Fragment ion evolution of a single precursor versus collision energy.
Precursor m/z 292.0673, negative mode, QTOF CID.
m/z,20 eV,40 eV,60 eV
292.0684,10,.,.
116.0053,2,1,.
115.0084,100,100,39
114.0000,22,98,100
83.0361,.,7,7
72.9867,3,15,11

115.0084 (C2H3N4S-) dominates at low energy and 114.0000 (C4H4NOS-) at high energy.
{"adduct": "[M-H]-", "fragments": "115.0084 C2H3N4S-, 114.0000 C4H4NOS-", "formula": "C12H12FN5OS", "smiles": "Nc1nnc(SC2CCN(c3ccccc3F)C2=O)[nH]1"}
